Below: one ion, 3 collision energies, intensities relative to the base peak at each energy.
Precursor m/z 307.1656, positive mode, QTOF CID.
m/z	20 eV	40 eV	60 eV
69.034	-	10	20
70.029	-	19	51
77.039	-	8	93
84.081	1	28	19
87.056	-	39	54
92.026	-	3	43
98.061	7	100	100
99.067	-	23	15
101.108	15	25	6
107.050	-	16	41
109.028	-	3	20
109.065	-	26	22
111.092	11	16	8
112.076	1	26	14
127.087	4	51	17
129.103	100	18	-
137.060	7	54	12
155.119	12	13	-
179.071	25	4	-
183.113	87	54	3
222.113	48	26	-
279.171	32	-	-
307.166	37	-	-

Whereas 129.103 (C6H13N2O+) is the most intense fragment under gentle conditions, 98.061 (C5H8NO+) prevails under harsh ones.
{"adduct": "[M+H]+", "fragments": "279.171 C15H23N2O3+; 222.113 C12H16NO3+; 183.113 C9H15N2O2+; 179.071 C10H11O3+; 155.119 C8H15N2O+; 137.060 C8H9O2+; 129.103 C6H13N2O+; 127.087 C6H11N2O+", "formula": "C16H22N2O4", "smiles": "c1(OC)ccc(OCCC(=O)N2CCNC(=O)C2CC)cc1", "name": "3-ethyl-4-[3-(4-methoxyphenoxy)propanoyl]piperazin-2-one"}
